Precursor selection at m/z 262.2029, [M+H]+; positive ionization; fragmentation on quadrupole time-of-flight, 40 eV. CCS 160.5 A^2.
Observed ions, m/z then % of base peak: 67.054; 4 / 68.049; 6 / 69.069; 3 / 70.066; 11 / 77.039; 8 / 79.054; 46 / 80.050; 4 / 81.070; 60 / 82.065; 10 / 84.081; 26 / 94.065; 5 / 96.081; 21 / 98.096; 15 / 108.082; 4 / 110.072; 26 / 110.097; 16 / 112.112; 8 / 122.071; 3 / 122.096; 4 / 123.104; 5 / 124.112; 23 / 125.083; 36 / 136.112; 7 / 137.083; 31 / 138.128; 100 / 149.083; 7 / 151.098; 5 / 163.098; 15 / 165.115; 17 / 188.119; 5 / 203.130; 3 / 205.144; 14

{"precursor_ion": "C14H24N5+", "fragments": "138.128 C9H16N+; 137.083 C6H9N4+; 125.083 C5H9N4+; 81.070 C6H9+; 79.054 C6H7+", "formula": "C14H23N5", "rdbe": "6", "smiles": "Cc1nnc(NCC2CCCCN2C2CC2)nc1C"}
